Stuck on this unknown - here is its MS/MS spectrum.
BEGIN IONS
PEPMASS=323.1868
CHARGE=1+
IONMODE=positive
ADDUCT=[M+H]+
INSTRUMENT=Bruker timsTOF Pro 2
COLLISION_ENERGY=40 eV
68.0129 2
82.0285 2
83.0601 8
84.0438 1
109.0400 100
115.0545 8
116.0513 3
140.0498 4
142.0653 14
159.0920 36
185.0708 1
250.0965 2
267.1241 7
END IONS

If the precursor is [M+H]+, then M = 323.1868 - 1.0073 = 322.1795 Da.
Exam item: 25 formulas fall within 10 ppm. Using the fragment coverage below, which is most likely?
C19H22N4O +0.5 ppm, 91%
C9H20F2N10O +1.7 ppm, 87%
C16H23FN4O2 -3.0 ppm, 85%
Scoring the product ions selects C19H22N4O (mass error +0.5 ppm, RDBE 11).
Explained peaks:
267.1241 C15H15N4O+, loss of butene (C4H8)
159.0920 C10H11N2+, loss of C9H12N2O
142.0653 C10H8N+, loss of C9H15N3O
140.0498 C10H6N+, loss of C9H17N3O
115.0545 C9H7+, loss of C10H16N4O
109.0400 C5H5N2O+, loss of C14H18N2
83.0601 C4H7N2+, loss of C15H16N2O
Which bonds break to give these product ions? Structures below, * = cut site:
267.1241 *n1ncc(C(=O)NC2(c3cccc(C#N)c3)CC2)c1C
159.0920 *NC1(c2cccc(C#N)c2)CC1
142.0653 *C1(c2cccc(C#N)c2)CC1
140.0498 *C1(c2cccc(C#N)c2)CC1
It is 1-tert-butyl-N-[1-(3-cyanophenyl)cyclopropyl]-5-methyl-1H-pyrazole-4-carboxamide, C19H22N4O; SMILES string Cc1c(C(=O)NC2(c3cccc(C#N)c3)CC2)cnn1C(C)(C)C.
